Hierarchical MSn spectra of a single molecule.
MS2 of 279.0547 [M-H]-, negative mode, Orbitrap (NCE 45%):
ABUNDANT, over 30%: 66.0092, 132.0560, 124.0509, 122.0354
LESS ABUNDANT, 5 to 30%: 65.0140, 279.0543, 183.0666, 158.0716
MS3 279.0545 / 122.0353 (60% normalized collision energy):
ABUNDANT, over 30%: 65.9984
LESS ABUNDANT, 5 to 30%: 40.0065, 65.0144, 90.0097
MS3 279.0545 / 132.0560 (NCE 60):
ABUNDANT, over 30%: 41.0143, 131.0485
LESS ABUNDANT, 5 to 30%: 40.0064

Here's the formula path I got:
C11H11N4O3S-, minus C6H7NO2S gives C5H4N3O-
Q: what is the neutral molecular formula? C11H12N4O3S. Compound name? sulfamonomethoxine. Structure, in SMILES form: COc1cc(NS(=O)(=O)c2ccc(N)cc2)ncn1.
